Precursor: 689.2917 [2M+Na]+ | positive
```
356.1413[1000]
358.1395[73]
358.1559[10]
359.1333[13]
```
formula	C17H23N3O2S
precursor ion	C34H46N6NaO4S2+
instrument	Bruker timsTOF Pro 2
collision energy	20 eV
ccs	250.2
